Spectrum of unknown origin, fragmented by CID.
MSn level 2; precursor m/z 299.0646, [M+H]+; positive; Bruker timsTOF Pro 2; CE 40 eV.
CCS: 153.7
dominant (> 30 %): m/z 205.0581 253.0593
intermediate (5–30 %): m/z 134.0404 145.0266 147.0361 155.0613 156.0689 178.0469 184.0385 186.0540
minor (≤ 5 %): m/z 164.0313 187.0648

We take [M+H]+, so the intact neutral weighs 299.0646 - 1.0073 = 298.0573 Da.
formula_candidates=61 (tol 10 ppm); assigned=C13H9F3N2O3; error=+2.7 ppm; rdbe=9
Explained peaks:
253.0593 C12H8F3N2O+, loss of formic acid (or H2O + CO) (CH2O2)
145.0266 C7H4F3+, loss of C6H6N2O3
Putative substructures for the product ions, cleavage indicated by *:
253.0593 *c1nn(-c2ccccc2C(F)(F)F)c(C)cc1=O
145.0266 *c1ccccc1C(F)(F)F
Result: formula C13H9F3N2O3, SMILES Cc1cc(=O)c(C(=O)O)nn1-c1ccccc1C(F)(F)F
